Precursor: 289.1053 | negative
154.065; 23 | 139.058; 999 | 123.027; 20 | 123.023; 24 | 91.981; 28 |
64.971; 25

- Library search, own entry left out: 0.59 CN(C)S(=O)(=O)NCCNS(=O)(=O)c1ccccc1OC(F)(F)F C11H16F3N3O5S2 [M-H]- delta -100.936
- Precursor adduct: [M-H]-
- Possible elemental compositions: C12H22N2O2S2 (+1.1 ppm), C9H15FN6O4 (-4.5 ppm), C11H18F4O4 (-5.3 ppm); 34 CHNOPSFCl formulas within 10 ppm
- Deduce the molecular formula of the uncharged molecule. C12H22N2O2S2
- Main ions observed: 139.058 C8H11S-
- Proposed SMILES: NC(C)(C)CNS(=O)(=O)c1ccc(C(C)(C)C)s1
- Known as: N-(2-amino-2-methylpropyl)-5-tert-butylthiophene-2-sulfonamide
- Which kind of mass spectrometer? Bruker timsTOF Pro 2
- Energy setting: 60 eV
- CCS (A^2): 172.9
